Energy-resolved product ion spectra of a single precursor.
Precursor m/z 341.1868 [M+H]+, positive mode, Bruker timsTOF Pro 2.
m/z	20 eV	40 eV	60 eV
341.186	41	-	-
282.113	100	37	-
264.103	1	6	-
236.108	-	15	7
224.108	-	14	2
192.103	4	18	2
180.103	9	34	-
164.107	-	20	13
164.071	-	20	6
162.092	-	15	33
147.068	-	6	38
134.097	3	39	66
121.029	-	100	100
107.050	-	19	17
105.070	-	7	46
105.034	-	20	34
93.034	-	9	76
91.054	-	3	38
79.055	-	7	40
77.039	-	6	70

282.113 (C17H16NO3+) is most intense at low collision energy but is overtaken by 121.029 (C7H5O2+) at high collision energy.
1. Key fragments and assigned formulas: 282.113 C17H16NO3+, 236.108 C16H14NO+, 224.108 C15H14NO+, 192.103 C11H14NO2+, 180.103 C10H14NO2+, 164.107 C10H14NO+, 164.071 C9H10NO2+, 162.092 C10H12NO+
2. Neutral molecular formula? C20H24N2O3
3. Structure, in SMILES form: CCN(C)C(=O)c1cccc(OCC(=O)Nc2cc(C)cc(C)c2)c1
